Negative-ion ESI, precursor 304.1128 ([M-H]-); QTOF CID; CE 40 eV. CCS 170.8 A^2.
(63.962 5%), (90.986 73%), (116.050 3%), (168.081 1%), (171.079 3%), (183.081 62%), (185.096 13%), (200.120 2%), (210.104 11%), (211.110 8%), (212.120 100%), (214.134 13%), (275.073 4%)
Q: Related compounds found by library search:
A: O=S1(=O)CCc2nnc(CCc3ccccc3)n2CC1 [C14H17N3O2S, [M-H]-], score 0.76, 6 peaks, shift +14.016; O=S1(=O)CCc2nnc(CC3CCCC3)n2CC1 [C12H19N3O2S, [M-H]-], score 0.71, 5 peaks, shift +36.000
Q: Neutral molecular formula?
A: C15H19N3O2S
Q: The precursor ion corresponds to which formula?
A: C15H18N3O2S-
Q: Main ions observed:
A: 275.073 C13H13N3O2S-; 214.134 C13H16N3-; 212.120 C13H14N3-; 210.104 C13H12N3-; 90.986 C2H3O2S-; 63.962 O2S-
Q: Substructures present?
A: sulfone; benzene ring
Q: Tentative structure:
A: C1CS(=O)(=O)CCn2c1nnc2C(CC)c1ccccc1
Q: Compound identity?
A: 3-(1-phenylpropyl)-5H,6H,8H,9H-7lambda6-[1,2,4]triazolo[4,3-d][1,4]thiazepine-7,7-dione
